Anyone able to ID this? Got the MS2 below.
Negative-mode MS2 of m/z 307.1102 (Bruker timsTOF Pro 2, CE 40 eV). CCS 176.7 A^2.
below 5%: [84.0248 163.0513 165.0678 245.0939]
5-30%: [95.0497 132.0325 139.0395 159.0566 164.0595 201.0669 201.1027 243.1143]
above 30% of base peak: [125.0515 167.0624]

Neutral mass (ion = [M-H]-): 307.1102 + 1.0073 = 308.1175 Da.
10 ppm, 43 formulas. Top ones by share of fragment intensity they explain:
C15H17FN2O4 +0.8 ppm, 100%
C8H17FN8O2S -1.4 ppm, 100%
C8H14F2N8O3 +5.8 ppm, 100%
NOTE: C15H17FN2O4 and C8H14F2N8O3 tie on coverage -> reporting C15H17FN2O4 (+0.8 ppm, RDBE 8)
The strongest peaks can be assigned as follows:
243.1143 C14H15N2O2-, loss of CHFO2
201.1027 C12H13N2O-, loss of C3H3FO3
201.0669 C11H9N2O2-, loss of C4H7FO2
167.0624 C8H8FN2O-, loss of C7H8O3
125.0515 C6H6FN2-, loss of C9H10O4
Substructures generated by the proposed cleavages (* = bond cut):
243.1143 *c1ccc(NC(C)=O)cc1NC(=O)C1CCC(*)C1
167.0624 *Nc1cc(NC(C)=O)ccc1F
125.0515 *Nc1ccc(F)c(N*)c1
All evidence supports C15H17FN2O4 with the connectivity CC(=O)Nc1ccc(F)c(NC(=O)C2CCC(C(=O)O)C2)c1.
Similar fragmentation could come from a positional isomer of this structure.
